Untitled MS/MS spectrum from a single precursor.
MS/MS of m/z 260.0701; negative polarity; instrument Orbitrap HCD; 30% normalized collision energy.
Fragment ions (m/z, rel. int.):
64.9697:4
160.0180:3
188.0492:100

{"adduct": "[M-H]-", "fragments": "188.0492 C6H10N3O2S-; 160.0180 C4H6N3O2S-; 64.9697 HO2S-", "formula": "C9H15N3O4S", "rdbe": "4", "smiles": "CCN(CCC(=O)O)S(=O)(=O)c1cn(C)cn1"}
